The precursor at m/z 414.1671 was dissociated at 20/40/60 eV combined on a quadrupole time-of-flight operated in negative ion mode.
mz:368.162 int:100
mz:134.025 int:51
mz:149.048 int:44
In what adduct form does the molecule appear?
[M+HCOO]-
Which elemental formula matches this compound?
C20H23N3O4
Fragment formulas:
368.162 C20H22N3O4-, 149.048 C8H7NO2-, 134.025 C7H4NO2-
Inferred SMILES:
c1ccc2c(c1)n(CC(O)COc1ccc(NC(C)=O)cc1)c(=O)n2CC
